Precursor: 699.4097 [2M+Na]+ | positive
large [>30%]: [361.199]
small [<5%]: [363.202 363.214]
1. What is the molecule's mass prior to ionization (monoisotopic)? 338.2107
2. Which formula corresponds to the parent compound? C20H26N4O
3. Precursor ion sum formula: C40H52N8NaO2+
4. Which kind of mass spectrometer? Bruker timsTOF Pro 2
5. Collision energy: 20 eV
6. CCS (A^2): 263.1
